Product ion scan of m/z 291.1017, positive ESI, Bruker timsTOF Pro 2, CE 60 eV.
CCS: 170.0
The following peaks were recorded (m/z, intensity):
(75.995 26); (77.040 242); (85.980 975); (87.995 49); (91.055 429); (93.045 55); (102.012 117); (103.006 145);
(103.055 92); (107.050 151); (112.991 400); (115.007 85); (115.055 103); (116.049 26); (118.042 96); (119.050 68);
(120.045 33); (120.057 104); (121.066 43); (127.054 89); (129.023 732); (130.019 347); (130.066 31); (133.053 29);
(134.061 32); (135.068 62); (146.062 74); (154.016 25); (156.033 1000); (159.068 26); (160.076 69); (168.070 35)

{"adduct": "[M+H]+", "formula": "C14H15ClN4O", "smiles": "Oc1ccc(C2CN(c3ncncc3Cl)CCN2)cc1", "name": "4-[4-(5-chloropyrimidin-4-yl)piperazin-2-yl]phenol"}
